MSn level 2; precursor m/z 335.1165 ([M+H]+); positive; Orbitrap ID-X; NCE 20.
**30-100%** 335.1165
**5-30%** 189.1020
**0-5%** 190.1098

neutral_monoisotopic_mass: 334.1100
Proposed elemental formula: C15H18N4O3S
Inferred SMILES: Cn1cc(S(=O)(=O)Nc2ccc(N3CCCCC3=O)cc2)cn1
